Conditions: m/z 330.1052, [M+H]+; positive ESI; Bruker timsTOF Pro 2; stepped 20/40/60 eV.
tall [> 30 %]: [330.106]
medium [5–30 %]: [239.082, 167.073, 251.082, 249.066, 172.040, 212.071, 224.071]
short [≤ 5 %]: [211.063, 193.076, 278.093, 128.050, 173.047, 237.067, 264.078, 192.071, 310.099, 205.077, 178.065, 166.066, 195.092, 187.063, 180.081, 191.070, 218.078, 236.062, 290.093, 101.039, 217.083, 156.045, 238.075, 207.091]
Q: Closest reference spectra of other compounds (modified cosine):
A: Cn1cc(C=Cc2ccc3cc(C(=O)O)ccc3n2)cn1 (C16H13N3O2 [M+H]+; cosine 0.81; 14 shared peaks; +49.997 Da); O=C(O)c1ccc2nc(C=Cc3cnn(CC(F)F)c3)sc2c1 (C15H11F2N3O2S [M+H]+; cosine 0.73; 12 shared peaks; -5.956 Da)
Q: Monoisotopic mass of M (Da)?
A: 329.0976
Q: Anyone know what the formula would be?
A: C17H13F2N3O2
Q: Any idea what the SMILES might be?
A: c12ccc(C=Cc3cnn(CC(F)F)c3)nc1ccc(C(=O)O)c2
